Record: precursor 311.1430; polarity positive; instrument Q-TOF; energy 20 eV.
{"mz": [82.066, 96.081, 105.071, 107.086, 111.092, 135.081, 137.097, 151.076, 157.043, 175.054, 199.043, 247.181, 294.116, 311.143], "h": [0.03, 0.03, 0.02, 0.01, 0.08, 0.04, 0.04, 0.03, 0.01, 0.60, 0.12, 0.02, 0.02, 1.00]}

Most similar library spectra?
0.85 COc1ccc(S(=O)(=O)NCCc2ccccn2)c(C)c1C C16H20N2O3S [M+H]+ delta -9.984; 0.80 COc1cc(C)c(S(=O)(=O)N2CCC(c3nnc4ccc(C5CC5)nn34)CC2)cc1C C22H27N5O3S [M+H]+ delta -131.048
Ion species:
[M+H]+
Mass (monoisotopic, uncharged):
310.1351
Composition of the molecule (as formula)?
C15H22N2O3S
Degree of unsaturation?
6
Proposed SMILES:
C1CN(S(=O)(=O)c2c(C)cc(C)cc2OC)C2CNCC12
Give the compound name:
(3aS,6aS)-1-(2-methoxy-4,6-dimethylbenzenesulfonyl)-octahydropyrrolo[2,3-c]pyrrole
